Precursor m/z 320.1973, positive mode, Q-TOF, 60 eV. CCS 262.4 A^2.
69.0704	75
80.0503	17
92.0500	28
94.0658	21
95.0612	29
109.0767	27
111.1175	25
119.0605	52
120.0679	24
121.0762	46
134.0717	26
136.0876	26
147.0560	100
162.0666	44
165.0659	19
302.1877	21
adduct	[M+H]+
neutral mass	319.1896
formula	C17H25N3O3
fragments	162.0666 C8H8N3O+, 147.0560 C8H7N2O+, 121.0762 C7H9N2+, 119.0605 C7H7N2+, 69.0704 C5H9+
name	4-(2-cyclopentyl-2-methylpropanamido)-4H,5H,6H,7H-pyrazolo[1,5-a]pyridine-2-carboxylic acid
smiles	CC(C)(C(=O)NC1CCCn2nc(C(=O)O)cc21)C1CCCC1
